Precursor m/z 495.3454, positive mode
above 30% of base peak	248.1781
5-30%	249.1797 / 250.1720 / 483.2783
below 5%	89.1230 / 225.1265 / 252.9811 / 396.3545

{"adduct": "[2M+H]+", "formula": "C14H21N3O", "fragments": "248.1781 C14H22N3O+", "instrument": "Bruker timsTOF Pro 2", "collision_energy": "20 eV", "ccs": "219.7"}
